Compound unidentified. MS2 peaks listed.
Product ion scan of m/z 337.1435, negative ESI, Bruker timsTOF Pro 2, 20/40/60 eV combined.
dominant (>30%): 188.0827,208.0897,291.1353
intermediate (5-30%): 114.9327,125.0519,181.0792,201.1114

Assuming [M+HCOO]-, subtracting the adduct gives 337.1435 - 44.9982 = 292.1453 Da for the neutral.
10 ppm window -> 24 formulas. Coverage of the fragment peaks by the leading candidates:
C13H17FN6O +1.7 ppm, 94%
C18H19F3 +4.8 ppm, 83%
C16H16N6 +5.7 ppm, 88%
C8H17F5N6 +6.2 ppm, 88%
C8H20N8O2S +7.9 ppm, 94%
C8H20N8O2S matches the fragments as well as C13H17FN6O; still, the formula is C13H17FN6O (+1.7 ppm, RDBE 8).
What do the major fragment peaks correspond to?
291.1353 C13H16FN6O-, loss of formic acid from the adduct (CH2O2)
208.0897 C10H11FN3O-, loss of C4H7N3O2
188.0827 C10H10N3O-, loss of C4H8FN3O2
181.0792 C9H10FN2O-, loss of C5H8N4O2
125.0519 C6H6FN2-, loss of C8H12N4O3
Parts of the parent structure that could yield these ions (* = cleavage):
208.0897 *C1(O)CCN(c2ncnc(CC)c2F)C1
188.0827 *c1c(CC)ncnc1N1CCC(*)(O)C1
125.0519 *c1ncnc(CC)c1F
The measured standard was 1-(6-ethyl-5-fluoropyrimidin-4-yl)-3-[(1H-1,2,3-triazol-1-yl)methyl]pyrrolidin-3-ol (C13H17FN6O), SMILES n1cnc(CC)c(F)c1N1CCC(O)(Cn2ccnn2)C1.
